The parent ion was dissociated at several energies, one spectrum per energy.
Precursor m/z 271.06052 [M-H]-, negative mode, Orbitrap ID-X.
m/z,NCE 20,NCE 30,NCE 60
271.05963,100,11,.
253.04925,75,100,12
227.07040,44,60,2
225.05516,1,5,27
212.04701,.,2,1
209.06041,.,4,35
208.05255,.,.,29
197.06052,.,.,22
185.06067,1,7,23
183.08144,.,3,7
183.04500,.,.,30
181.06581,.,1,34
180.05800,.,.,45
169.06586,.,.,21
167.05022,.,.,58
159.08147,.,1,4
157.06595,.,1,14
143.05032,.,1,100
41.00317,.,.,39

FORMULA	C15H12O5
NAME	(3R)-6,8-dihydroxy-3-(4-hydroxyphenyl)-3,4-dihydroisochromen-1-one
SMILES	O=C1OC(c2ccc(O)cc2)Cc2cc(O)cc(O)c21
MAIN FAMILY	Hydrangeaceae
